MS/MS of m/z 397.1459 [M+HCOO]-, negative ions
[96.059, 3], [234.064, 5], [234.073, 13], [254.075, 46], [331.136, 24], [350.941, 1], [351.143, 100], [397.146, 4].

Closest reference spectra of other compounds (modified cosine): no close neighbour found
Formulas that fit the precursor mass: C15H21FN6OS (-1.3 ppm), C9H20F4N6O4 (-1.5 ppm), C25H20O2 (+3.9 ppm); 66 CHNOPSFCl formulas within 10 ppm
What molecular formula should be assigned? C15H21FN6OS
Which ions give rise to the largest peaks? 351.143 C15H20FN6OS-
Functional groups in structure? tertiary amine; urea; pyrrolidine; pyrazole; thiazole
Top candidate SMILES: Cc1nc(CN2CC(F)CC2CNC(=O)Nc2cnn(C)c2)cs1
Instrument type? Bruker timsTOF Pro 2
Collision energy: 20 eV
CCS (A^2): 196.6
